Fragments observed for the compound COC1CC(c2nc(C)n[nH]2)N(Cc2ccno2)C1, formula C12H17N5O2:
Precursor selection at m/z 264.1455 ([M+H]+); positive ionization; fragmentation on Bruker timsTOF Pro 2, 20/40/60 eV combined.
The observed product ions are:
80.0504=0.15
82.0296=0.22
84.0565=0.15
134.0719=0.14
149.0718=0.54
181.0978=1.00
195.1247=0.16
264.1459=0.46
CCS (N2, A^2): 158.1
